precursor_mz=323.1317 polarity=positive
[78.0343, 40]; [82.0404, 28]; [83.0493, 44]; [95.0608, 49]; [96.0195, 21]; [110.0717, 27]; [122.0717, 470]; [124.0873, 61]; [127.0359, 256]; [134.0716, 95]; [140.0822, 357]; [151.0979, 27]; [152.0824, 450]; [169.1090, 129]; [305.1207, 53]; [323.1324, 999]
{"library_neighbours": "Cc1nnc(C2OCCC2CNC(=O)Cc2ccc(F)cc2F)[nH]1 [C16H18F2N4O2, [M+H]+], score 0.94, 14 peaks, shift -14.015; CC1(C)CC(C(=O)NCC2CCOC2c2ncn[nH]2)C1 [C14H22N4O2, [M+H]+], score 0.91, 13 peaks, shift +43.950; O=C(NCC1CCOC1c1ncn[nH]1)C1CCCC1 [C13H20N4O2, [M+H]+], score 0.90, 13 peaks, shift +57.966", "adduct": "[M+H]+", "formula": "C15H16F2N4O2", "smiles": "O=C(Cc1cc(F)ccc1F)NCC1CCOC1c1ncn[nH]1", "instrument": "Bruker timsTOF Pro 2", "collision_energy": "stepped 20/40/60 eV", "ccs": "171.5"}
